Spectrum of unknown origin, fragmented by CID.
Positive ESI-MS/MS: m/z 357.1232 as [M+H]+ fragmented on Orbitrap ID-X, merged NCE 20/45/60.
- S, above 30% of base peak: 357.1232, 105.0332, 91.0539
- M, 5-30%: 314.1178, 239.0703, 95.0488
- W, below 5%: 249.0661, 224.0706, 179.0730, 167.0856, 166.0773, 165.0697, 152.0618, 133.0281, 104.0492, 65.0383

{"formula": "C22H16N2O3", "name": "benzyl 3-(5-phenyl-1,3,4-oxadiazol-2-yl)benzoate", "smiles": "O=C(OCc1ccccc1)c1cccc(-c2nnc(-c3ccccc3)o2)c1"}
